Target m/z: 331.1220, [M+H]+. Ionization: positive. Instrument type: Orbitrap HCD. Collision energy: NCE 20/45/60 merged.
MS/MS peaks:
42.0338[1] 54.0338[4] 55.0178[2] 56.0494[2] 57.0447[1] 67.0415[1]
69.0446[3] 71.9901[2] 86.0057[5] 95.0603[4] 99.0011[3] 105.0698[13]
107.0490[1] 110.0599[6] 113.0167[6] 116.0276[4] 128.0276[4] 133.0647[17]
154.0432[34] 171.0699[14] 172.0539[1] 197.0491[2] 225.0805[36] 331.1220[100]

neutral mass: 330.1150
precursor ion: C16H19N4O2S+
fragments: 225.0805 C9H13N4OS+, 154.0432 C6H8N3S+, 133.0647 C9H9O+
formula: C16H18N4O2S
rdbe: 10
groups: amide, aniline nitrogen, benzene ring
smiles: Cc1nnc(N2CC(NC(=O)C3CCc4ccccc4O3)C2)s1
